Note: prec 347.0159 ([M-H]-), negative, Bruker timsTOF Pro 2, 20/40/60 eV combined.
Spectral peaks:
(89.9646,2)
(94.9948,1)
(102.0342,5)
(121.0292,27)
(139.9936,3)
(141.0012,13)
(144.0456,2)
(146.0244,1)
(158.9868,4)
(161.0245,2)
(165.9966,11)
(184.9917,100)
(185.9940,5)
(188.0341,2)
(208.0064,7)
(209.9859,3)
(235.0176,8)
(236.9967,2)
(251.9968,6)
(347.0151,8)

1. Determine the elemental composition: C12H10F2N2O6S
2. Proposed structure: O=C(O)c1cccc(S(=O)(=O)Nc2c(OC(F)F)noc2C)c1
